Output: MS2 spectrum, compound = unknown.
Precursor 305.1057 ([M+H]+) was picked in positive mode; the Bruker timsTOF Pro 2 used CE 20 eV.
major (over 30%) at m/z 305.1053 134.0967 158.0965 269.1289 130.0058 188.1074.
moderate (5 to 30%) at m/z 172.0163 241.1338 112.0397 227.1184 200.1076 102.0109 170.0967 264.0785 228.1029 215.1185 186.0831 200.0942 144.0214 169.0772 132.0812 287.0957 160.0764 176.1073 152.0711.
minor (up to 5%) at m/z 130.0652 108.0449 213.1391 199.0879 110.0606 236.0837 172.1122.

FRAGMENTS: 269.1289 C16H17N2O2+, 188.1074 C12H14NO+, 158.0965 C11H12N+, 134.0967 C9H12N+, 130.0058 C5H5ClNO+
NEUTRAL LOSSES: ClH (hydrogen chloride) to 269.1289
FORMULA: C16H17ClN2O2
SMILES: C=CCN(C(=O)CCc1c(C)noc1Cl)c1ccccc1
